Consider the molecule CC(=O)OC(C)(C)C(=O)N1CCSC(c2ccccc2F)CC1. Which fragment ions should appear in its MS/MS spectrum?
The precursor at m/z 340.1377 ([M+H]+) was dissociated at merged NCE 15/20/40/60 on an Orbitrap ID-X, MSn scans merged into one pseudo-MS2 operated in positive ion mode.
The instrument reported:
43.0178:285[C2H3O+] 59.0491:251[C3H7O+] 61.0106:897[C2H5S+] 69.0334:604[C4H5O+] 73.0105:435[C3H5S+] 88.0214:644[C3H6NS+] 90.0371:467[C3H8NS+] 101.0418:526[C5H9S+] 109.0447:216[C7H6F+] 115.0541:304[C9H7+] 129.0545:243[C6H9O3+] 130.0684:422[C6H12NS+] 135.0603:865[C9H8F+] 158.0633:900[C7H12NOS+] 212.0904:813[C11H15FNS+] 280.1168:999[C15H19FNOS+]
